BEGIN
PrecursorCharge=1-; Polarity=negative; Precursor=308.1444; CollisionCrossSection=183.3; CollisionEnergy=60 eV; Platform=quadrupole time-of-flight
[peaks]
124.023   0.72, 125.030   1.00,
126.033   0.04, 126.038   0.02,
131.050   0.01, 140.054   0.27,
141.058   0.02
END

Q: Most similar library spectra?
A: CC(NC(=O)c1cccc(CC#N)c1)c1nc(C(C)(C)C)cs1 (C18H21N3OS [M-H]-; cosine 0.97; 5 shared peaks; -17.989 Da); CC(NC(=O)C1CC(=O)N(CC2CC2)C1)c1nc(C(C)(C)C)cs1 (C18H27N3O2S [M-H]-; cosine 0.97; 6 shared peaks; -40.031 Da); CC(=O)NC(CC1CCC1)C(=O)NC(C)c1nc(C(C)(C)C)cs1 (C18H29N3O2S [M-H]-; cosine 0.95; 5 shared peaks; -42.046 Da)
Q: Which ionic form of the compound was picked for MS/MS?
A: [M-H]-
Q: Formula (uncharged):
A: C15H23N3O2S
Q: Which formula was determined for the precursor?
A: C15H22N3O2S-
Q: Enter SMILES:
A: CC(NC(=O)C1CCCC(=O)N1)c1nc(C(C)(C)C)cs1
